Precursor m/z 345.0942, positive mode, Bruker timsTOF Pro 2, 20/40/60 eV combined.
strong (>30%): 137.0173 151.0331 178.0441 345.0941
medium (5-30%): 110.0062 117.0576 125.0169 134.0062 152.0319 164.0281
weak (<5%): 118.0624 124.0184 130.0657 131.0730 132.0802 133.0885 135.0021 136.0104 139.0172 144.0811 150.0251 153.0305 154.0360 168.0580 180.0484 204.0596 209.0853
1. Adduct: [M+H]+
2. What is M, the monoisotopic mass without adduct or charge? 344.0862
3. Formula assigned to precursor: C17H18ClN4S+
4. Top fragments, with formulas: 178.0441 C8H8N3S+; 137.0173 C6H5N2S+; 117.0576 C8H7N+
5. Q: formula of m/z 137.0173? C6H5N2S+
6. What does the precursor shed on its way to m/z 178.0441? C9H10ClN
7. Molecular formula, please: C17H17ClN4S
8. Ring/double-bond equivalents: 11
9. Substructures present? aniline nitrogen; benzene ring; piperazine; thiophene; pyrimidine; aryl chloride
10. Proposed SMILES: Cc1ccc(Cl)cc1N1CCN(c2ncnc3sccc23)CC1
